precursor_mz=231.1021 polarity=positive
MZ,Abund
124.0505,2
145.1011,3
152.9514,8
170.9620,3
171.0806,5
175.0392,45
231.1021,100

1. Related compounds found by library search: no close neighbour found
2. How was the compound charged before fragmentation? [M+H]+
3. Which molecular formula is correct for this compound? C14H14O3
4. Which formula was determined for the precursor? C14H15O3+
5. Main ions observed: 175.0392 C10H7O3+; 171.0806 C12H11O+
6. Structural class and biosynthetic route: Shikimates and Phenylpropanoids > Coumarins
7. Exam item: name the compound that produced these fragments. Demethylsuberosin
8. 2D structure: CC(C)=CCc1cc2ccc(=O)oc2cc1O
9. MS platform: Orbitrap ID-X
10. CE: NCE 20%
